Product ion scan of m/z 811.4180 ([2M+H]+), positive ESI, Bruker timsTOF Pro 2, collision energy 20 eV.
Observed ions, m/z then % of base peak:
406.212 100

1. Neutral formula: C24H27N3O3
